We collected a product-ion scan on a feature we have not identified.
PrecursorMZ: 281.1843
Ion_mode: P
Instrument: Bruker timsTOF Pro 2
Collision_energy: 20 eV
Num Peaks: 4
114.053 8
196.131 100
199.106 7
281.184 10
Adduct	[M+H]+
Formula	C13H23F3N2O
Smiles	CCC(N)C(=O)N(CCC(F)(F)F)C1CCCCC1
